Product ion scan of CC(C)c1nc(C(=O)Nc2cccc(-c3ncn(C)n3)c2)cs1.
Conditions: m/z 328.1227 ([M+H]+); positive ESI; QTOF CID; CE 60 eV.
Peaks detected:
mz, Abund, label
82.065, 85, 
83.990, 999, C3H2NS+
84.974, 144, 
90.034, 54, C6H4N+
93.057, 39, C6H7N+
99.027, 60, 
109.011, 50, C6H5S+
111.986, 39, C4H2NOS+
117.045, 35, 
126.038, 382, C6H8NS+
131.061, 35, 
136.022, 55, C7H6NS+
154.033, 734, C7H8NOS+
156.030, 56, 
158.073, 40, C9H8N3+
Ion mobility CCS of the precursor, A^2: 188.8
